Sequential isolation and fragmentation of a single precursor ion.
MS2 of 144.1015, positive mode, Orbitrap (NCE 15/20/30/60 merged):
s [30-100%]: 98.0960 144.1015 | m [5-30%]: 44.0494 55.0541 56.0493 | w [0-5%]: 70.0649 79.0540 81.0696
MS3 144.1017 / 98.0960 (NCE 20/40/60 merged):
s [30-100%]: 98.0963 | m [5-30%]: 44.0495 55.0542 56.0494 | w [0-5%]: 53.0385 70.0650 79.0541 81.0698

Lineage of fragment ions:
C7H14NO2+, minus CH2O2 gives C6H12N+
Which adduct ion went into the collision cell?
[M+H]+
What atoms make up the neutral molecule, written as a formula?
C7H13NO2
Class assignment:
Organic acids and derivatives / Carboxylic acids and derivatives
Please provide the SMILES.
O=C(O)C1CCCCCN1
Give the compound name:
azepane-2-carboxylic acid
